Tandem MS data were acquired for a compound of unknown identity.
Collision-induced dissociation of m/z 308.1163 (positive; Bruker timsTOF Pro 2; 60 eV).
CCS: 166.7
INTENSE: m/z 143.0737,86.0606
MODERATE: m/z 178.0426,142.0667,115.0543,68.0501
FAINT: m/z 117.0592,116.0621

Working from [M+H]+: M = 308.1163 - 1.0073 = 307.1090 Da.
How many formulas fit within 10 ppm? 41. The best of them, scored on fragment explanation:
C15H18ClN3O2 +0.9 ppm, 100%
C14H18N3O3P +1.5 ppm, 100%
C13H14FN5O3 +3.1 ppm, 100%
C16H13N5O2 +6.8 ppm, 100%
C16H13N5O2 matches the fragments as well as C15H18ClN3O2; still, the formula is C15H18ClN3O2 (+0.9 ppm, RDBE 8).
Observed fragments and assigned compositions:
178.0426 C10H9ClN+, loss of C5H10N2O2
143.0737 C10H9N+, loss of C5H10ClN2O2
142.0667 C10H8N+, loss of C5H11ClN2O2
115.0543 C9H7+, loss of C6H12ClN3O2
86.0606 C4H8NO+, loss of C11H11ClN2O
68.0501 C4H6N+, loss of C11H13ClN2O2
Fragments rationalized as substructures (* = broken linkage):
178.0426 *CCc1c[nH]c2ccc(Cl)cc12
143.0737 *CCc1c[nH]c2ccc(*)cc12
142.0667 *CCc1c[nH]c2ccc(*)cc12
86.0606 *C1CC(O)CN1
We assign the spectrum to N-[2-(5-chloro-1H-indol-3-yl)ethyl]-4-hydroxypyrrolidine-2-carboxamide, formula C15H18ClN3O2, SMILES O=C(NCCc1c[nH]c2ccc(Cl)cc12)C1CC(O)CN1.
